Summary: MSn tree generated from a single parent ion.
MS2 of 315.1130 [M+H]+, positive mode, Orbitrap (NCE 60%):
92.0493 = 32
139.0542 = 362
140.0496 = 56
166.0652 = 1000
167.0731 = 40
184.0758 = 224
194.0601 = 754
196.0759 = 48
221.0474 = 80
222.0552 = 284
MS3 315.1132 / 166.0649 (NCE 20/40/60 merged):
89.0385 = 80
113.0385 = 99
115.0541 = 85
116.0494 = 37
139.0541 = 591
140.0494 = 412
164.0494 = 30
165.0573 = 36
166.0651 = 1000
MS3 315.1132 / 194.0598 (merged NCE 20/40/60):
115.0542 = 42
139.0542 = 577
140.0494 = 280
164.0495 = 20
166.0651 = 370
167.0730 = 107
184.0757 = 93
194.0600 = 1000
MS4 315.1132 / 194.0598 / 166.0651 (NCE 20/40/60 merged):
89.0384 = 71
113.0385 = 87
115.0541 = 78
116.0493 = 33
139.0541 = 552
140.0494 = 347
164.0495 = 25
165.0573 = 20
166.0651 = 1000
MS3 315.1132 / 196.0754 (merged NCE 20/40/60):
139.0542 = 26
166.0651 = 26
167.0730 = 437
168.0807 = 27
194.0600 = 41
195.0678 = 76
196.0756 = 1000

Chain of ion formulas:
C20H15N2O2+, minus C8H7NO2 gives C12H8N+
C20H15N2O2+, minus C7H7NO gives C13H8NO+, minus CO gives C12H8N+
C20H15N2O2+, minus C7H5NO gives C13H10NO+
Formula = C20H14N2O2
Smiles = O=C(Nc1ccccc1)c1ccc2noc(-c3ccccc3)c2c1
Name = N,3-diphenyl-2,1-benzoxazole-5-carboxamide
